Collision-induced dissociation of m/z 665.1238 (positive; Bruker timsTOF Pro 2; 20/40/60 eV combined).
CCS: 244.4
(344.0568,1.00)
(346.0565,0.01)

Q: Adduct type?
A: [2M+Na]+
Q: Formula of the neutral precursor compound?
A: C15H15NO5S
Q: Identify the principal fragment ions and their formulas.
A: 344.0568 C15H15NNaO5S+
